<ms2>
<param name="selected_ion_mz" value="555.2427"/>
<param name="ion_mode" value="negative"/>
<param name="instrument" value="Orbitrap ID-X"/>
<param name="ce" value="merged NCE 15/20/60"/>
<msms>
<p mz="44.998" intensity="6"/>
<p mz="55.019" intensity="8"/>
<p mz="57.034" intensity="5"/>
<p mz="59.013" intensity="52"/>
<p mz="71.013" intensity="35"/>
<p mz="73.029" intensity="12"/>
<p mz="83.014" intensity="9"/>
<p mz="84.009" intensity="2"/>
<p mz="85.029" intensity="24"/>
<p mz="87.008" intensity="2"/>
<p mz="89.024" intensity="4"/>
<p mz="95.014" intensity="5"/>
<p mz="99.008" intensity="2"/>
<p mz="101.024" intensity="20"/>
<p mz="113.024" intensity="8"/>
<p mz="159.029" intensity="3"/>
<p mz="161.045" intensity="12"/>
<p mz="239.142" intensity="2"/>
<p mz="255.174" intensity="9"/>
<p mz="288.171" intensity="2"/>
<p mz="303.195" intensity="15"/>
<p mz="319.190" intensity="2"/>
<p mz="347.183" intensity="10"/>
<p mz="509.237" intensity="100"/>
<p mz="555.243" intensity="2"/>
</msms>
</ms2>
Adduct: [M+HCOO]-
Formula: C26H38O10
Fragments: 509.237 C26H37O10-, 71.013 C3H3O2-, 59.013 C2H3O2-
Class: Prenol lipids / Terpene glycosides
Smiles: C=C1CCC2C(C)(COC3OC(CO)C(O)C(O)C3O)C(O)CCC2(C)C1C(=O)CC1=CCOC1=O
